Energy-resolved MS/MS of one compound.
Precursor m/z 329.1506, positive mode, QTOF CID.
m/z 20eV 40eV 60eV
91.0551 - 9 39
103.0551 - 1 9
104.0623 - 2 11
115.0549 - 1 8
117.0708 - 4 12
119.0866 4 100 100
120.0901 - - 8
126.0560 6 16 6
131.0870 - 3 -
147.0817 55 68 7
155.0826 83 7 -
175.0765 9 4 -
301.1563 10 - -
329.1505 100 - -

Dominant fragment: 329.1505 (C18H21N2O4+) at low energy, 119.0866 (C9H11+) at high energy.
ADDUCT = [M+H]+
FRAGMENTS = 155.0826 C7H11N2O2+; 147.0817 C10H11O+; 126.0560 C6H8NO2+; 119.0866 C9H11+; 117.0708 C9H9+; 104.0623 C8H8+; 91.0551 C7H7+
FORMULA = C18H20N2O4
NAME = {3-[1-(5,6-dimethyl-2,3-dihydro-1-benzofuran-2-carbonyl)azetidin-3-yl]-1,2-oxazol-5-yl}methanol
SMILES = Cc1cc2c(cc1C)OC(C(=O)N1CC(c3cc(CO)on3)C1)C2
